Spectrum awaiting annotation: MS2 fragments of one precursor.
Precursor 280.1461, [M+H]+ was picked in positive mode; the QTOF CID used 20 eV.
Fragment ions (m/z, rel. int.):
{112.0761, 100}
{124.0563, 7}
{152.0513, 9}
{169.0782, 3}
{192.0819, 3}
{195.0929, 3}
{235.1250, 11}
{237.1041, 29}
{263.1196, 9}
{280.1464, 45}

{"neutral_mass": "279.1383", "precursor_ion": "C14H19FN3O2+", "fragments": "263.1196 C14H16FN2O2+; 237.1041 C12H14FN2O2+; 235.1250 C13H16FN2O+; 152.0513 C8H7FNO+; 112.0761 C6H10NO+", "neutral_losses": "H3N (ammonia) to 263.1196; CH3NO (formamide (or NH3 + CO)) to 235.1250", "formula": "C14H18FN3O2", "rdbe": "7", "groups": "amide, secondary amine, benzene ring, pyrrolidine, aryl fluoride", "smiles": "CC1NCCC1C(=O)NC(C(N)=O)c1ccc(F)cc1"}
